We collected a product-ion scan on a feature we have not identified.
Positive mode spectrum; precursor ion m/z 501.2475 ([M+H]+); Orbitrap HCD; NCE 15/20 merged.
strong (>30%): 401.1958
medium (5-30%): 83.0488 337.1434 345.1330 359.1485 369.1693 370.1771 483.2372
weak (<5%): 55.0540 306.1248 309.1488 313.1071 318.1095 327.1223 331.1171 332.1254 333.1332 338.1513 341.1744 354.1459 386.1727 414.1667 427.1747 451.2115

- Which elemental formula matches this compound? C28H36O8
- Molecular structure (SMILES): CC=C(C)C(=O)Oc1c(OC)c(OC)cc2c1-c1c(cc(OC)c(OC)c1OC)CC(C)(O)C(C)C2
